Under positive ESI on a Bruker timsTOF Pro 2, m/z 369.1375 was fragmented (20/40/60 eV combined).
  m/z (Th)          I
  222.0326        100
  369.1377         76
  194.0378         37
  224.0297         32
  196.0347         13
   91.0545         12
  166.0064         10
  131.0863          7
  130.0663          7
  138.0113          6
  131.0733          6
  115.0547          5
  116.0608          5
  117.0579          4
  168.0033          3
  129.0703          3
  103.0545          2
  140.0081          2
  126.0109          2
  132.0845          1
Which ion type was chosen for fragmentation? [M+H]+
Diagnostic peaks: 91.0545 = benzyl/tropylium
Molecular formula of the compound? C21H21ClN2O2
Compute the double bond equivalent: 12
Structure, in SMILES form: O=C(c1cc(N2CCCC2=O)ccc1Cl)N1CCC(c2ccccc2)C1
